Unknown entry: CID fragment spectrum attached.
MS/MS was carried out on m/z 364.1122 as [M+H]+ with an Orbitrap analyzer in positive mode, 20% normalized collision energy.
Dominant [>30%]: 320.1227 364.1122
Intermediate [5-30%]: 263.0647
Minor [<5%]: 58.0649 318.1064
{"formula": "C17H18FN3O3S", "smiles": "CN1CCN(c2c(F)cc3c(=O)c(C(=O)O)cn4c3c2SCC4)CC1", "name": "Rufloxacin"}
